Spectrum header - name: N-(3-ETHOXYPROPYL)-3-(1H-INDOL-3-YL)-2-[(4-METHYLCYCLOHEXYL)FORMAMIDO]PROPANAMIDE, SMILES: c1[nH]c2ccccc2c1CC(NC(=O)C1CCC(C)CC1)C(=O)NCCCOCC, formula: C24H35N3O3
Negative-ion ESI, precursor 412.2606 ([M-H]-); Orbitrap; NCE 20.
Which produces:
<pre>
(412.258 1.00) "C24H34N3O3-"
(283.200 0.92) "C15H27N2O3-"
(152.107 0.06) "C9H14NO-"
(271.143 0.05) "C16H19N2O2-"
(159.113 0.03) "C7H15N2O2-"
</pre>
